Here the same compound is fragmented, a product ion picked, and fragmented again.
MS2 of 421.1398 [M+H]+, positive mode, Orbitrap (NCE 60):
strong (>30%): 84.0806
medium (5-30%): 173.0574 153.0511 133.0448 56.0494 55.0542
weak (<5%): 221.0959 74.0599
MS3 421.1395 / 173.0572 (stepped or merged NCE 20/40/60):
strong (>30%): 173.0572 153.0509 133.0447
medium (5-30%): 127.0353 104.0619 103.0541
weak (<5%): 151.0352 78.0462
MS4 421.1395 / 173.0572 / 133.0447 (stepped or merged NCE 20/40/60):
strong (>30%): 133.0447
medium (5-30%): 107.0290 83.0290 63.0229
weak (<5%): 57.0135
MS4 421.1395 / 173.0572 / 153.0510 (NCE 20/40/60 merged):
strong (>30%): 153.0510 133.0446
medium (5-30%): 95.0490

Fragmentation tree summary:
C18H24F3N2O4S+, minus C9H16N2O4S gives C9H8F3+, minus F2H2 gives C9H6F+
C18H24F3N2O4S+, minus C9H16N2O4S gives C9H8F3+, minus FH gives C9H7F2+
Formula:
C18H23F3N2O4S
Enter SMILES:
CNC(=O)CS(=O)(=O)C1CCN(C(=O)CCc2ccc(C(F)(F)F)cc2)CC1
